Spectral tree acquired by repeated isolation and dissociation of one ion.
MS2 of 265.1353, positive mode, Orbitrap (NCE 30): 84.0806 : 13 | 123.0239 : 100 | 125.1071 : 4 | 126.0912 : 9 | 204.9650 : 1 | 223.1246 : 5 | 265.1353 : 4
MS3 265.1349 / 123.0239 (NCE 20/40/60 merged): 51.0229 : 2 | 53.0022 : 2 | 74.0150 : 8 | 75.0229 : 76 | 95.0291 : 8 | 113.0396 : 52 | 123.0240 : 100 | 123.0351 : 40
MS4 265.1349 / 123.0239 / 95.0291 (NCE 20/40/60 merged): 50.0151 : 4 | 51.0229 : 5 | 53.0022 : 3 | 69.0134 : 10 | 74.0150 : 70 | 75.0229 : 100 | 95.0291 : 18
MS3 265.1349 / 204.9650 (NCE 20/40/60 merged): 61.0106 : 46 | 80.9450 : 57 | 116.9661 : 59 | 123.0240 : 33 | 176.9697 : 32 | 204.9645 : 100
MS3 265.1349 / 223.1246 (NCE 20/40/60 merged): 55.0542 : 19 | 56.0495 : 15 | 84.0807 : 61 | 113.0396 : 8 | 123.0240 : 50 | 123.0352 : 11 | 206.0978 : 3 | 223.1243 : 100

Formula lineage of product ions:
C14H18FN2O2+, minus C7H14N2O gives C7H4FO+, minus CO gives C6H4F+
C14H18FN2O2+, minus C2H2O gives C12H16FN2O+
1. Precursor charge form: [M+H]+
2. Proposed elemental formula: C14H17FN2O2
3. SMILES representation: CC(=O)N1CCC(NC(=O)c2ccc(F)cc2)CC1
